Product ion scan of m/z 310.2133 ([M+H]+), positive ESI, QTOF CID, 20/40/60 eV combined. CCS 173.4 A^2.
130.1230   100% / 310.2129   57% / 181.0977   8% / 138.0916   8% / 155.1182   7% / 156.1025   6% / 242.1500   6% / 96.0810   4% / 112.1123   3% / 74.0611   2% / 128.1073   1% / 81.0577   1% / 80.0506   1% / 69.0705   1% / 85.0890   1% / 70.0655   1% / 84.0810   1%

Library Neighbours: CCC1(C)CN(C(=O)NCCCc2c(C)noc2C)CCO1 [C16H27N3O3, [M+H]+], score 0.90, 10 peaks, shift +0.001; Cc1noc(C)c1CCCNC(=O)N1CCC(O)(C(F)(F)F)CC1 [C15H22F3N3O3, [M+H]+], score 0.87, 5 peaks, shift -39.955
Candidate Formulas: C9H27N9OS (+0.3 ppm), C16H27N3O3 (+2.5 ppm), C14H29F2N3S (+3.2 ppm), C10H28N7O2P (+5.9 ppm); 14 CHNOPSFCl formulas within 10 ppm
Formula: C16H27N3O3
Fragments: 242.1500 C11H20N3O3+; 181.0977 C9H13N2O2+; 156.1025 C8H14NO2+; 155.1182 C8H15N2O+; 138.0916 C8H12NO+; 130.1230 C7H16NO+; 112.1123 C7H14N+; 96.0810 C6H10N+
Smiles: CCC1(C)CN(C(=O)NCC(C)c2c(C)noc2C)CCO1
